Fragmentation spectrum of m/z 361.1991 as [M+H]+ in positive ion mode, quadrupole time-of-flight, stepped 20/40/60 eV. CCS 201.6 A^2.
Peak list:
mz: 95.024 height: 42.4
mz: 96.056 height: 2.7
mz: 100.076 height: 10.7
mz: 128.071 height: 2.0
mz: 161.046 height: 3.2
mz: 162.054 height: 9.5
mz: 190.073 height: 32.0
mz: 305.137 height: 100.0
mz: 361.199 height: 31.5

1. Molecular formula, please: C17H24N6O3
2. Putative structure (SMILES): CC(C)(C)n1cc(C(=O)Nc2cnn(CC(=O)N3CCOCC3)c2)cn1
